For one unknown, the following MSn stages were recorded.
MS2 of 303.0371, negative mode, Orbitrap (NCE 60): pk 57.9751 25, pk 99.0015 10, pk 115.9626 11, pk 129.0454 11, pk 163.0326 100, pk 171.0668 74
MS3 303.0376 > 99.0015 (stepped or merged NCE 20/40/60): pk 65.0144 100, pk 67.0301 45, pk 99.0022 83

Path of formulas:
C13H11N4OS2- -(C10H8N2OS)-> C3H3N2S-
Adduct: [M-H]-
Formula: C13H12N4OS2
Smiles: Cc1cc(C)c(C#N)c(SCC(=O)Nc2nccs2)n1
